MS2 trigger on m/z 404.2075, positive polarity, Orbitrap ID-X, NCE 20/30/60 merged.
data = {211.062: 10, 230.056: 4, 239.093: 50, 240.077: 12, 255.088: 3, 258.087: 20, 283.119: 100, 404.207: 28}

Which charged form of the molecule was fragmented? [M+H]+
Molecular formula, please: C23H25N5O2
Compound: 5-ETHYL-N-{2-[ETHYL(PHENYL)AMINO]ETHYL}-4-OXO-4H,5H-PYRAZOLO[1,5-A]QUINOXALINE-2-CARBOXAMIDE
In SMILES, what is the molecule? CCN(CCNC(=O)c1cc2c(=O)n(CC)c3ccccc3n2n1)c1ccccc1
